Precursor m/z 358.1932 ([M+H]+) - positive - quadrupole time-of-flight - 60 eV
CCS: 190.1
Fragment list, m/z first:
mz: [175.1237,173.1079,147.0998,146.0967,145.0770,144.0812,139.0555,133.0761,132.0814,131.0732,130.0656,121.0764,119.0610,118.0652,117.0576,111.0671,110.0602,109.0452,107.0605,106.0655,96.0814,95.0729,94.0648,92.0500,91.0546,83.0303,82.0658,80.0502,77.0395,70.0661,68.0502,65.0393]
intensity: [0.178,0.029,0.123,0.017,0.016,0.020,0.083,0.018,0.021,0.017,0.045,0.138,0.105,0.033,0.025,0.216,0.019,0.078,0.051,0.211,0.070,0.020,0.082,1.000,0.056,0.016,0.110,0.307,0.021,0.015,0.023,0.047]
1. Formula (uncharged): C20H24FN3O2
2. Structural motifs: amide; tertiary amine; benzene ring; pyridine; piperidine; aryl fluoride
3. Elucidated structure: Cc1ccc(F)c(OCC(=O)NC2CCN(Cc3ccncc3)CC2)c1
4. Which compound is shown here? 2-(2-fluoro-5-methylphenoxy)-N-{1-[(pyridin-4-yl)methyl]piperidin-4-yl}acetamide
